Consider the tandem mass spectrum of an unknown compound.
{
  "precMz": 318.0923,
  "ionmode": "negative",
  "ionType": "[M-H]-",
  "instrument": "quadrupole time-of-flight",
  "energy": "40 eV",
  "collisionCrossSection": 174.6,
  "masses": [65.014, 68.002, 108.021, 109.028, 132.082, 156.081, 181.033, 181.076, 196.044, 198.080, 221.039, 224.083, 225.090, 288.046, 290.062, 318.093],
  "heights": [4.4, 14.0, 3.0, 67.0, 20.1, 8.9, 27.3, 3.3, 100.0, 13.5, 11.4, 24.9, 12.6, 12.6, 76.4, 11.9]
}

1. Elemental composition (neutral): C15H17N3O3S
2. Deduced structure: CCOc1cncc(NS(=O)(=O)c2ccc(C3CC3)cc2)n1
